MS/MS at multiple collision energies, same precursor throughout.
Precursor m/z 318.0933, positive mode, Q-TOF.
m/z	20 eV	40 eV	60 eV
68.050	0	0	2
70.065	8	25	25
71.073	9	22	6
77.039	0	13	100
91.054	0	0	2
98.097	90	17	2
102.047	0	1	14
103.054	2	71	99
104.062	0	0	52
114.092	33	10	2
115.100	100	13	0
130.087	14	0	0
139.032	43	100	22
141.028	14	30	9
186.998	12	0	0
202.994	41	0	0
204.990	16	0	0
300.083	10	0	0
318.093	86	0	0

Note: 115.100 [C6H13NO+] is the top peak at low CE, replaced by 77.039 [C6H5+] once the energy is high.
adduct: [M+H]+
fragments: 202.994 C8H8ClO2S+; 186.998 C8H8ClOS+; 139.032 C8H8Cl+; 115.100 C6H13NO+; 114.092 C6H12NO+; 104.062 C8H8+; 103.054 C8H7+; 102.047 C8H6+
formula: C14H20ClNO3S
name: 4-(4-chloro-2,5-dimethylbenzenesulfonyl)-2,6-dimethylmorpholine
smiles: Cc1cc(S(=O)(=O)N2CC(C)OC(C)C2)c(C)cc1Cl
